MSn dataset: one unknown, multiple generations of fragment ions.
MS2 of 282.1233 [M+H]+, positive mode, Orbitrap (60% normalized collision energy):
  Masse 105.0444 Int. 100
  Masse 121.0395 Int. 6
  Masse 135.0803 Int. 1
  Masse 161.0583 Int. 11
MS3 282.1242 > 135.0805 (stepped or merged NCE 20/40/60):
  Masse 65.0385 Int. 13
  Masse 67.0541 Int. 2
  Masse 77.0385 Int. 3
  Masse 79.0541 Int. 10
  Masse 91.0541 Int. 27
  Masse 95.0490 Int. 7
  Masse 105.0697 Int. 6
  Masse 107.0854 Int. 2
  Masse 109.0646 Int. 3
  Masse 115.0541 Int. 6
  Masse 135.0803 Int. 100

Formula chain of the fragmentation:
C16H16N3O2+ -(C7H5N3O)-> C9H11O+
Formula: C16H15N3O2
Smiles: c1ncccc1-c1noc(COc2cc(C)cc(C)c2)n1
